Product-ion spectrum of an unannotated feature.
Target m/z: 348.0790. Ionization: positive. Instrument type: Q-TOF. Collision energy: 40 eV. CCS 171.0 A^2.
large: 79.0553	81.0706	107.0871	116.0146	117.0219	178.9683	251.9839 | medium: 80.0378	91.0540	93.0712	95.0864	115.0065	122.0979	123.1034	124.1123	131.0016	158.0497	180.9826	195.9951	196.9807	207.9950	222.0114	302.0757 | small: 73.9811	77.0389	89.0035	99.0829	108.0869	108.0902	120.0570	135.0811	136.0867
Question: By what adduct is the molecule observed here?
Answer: [M+H]+
Question: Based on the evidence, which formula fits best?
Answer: C13H18ClN3O4S
Question: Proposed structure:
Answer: Cn1ncc(Cl)c1S(=O)(=O)N1C(C(=O)O)CC2CCCCC21
